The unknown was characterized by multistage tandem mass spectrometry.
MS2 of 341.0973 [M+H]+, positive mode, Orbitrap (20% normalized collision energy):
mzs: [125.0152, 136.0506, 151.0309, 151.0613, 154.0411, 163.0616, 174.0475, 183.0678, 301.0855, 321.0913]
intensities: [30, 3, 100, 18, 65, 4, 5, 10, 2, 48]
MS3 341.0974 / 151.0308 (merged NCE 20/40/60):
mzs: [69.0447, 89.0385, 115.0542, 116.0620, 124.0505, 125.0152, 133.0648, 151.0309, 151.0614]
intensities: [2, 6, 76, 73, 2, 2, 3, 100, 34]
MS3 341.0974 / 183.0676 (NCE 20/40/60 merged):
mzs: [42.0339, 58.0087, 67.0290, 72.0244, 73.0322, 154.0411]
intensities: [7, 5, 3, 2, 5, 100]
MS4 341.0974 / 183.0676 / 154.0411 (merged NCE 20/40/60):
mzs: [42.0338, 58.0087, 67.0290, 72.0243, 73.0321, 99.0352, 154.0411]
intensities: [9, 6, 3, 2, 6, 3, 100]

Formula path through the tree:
C15H16ClF2N4O+, minus C6H8F2N4O gives C9H8Cl+
C15H16ClF2N4O+, minus C8H8ClF gives C7H8FN4O+, minus CH3N gives C6H5FN3O+
Neutral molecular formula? C15H15ClF2N4O. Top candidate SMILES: Cn1ncc(NC(=O)N2CC(c3ccc(Cl)cc3)C2)c1C(F)F.
